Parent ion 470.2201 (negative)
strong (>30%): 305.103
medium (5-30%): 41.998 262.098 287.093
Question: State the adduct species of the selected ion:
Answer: [M-H]-
Question: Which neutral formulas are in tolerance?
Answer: C27H29N5O3 (+0.7 ppm), C23H34FNO8 (+1.1 ppm), C14H33F4N7O4S (+4.9 ppm); 76 CHNOPSFCl formulas within 5 ppm
Question: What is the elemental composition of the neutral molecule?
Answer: C27H29N5O3
Question: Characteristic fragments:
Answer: 41.998 = cyanate
Question: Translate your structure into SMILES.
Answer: c1ccccc1Oc1ccc(-c2nn3c(c2C(N)=O)NCCC3C2CCN(C(=O)C=C)CC2)cc1
Question: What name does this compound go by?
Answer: Zanubrutinib
Question: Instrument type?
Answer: Orbitrap ID-X
Question: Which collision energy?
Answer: NCE 45
